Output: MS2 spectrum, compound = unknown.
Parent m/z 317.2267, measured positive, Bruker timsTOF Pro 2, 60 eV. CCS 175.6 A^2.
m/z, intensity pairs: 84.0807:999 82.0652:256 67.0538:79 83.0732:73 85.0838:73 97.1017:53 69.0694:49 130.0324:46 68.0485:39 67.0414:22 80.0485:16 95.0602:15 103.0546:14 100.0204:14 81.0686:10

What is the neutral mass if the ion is [M+H]+? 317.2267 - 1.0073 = 316.2194 Da.
Got 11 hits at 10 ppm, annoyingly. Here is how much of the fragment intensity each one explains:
C14H26F2N6 +2.3 ppm, 94%
C16H32N2O2S +3.1 ppm, 95%
C13H28N6O3 -9.1 ppm, 92%
Evidence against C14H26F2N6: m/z 100.0204 is matched only by C4H6NS+ from C16H32N2O2S.
Note: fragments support C16H32N2O2S best. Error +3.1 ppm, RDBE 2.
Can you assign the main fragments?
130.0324 C5H8NOS+, loss of C11H25NO
97.1017 C7H13+, loss of C9H20N2O2S
84.0807 C5H10N+, loss of C11H23NO2S; tetrahydropyridinium (piperidine type)
83.0732 C5H9N+, loss of C11H24NO2S
82.0652 C5H8N+, loss of C11H25NO2S
69.0694 C5H9+, loss of C11H24N2O2S
67.0538 C5H7+, loss of C11H26N2O2S
Annotation: CC(C)CS(=O)(=O)N1CCC(NC(C)C2CCCC2)CC1, C16H32N2O2S
